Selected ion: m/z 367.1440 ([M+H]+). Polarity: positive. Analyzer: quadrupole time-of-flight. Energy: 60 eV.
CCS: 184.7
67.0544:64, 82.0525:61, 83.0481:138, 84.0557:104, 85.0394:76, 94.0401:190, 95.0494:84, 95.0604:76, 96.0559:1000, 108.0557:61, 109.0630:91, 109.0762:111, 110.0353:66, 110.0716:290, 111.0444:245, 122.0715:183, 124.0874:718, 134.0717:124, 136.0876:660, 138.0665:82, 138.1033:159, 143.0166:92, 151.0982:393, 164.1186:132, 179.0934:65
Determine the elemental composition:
C16H22N4O4S
Can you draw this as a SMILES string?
c1cnn(CC)c1N1CCCC(NS(=O)(=O)c2cc(C)oc2C)C1=O
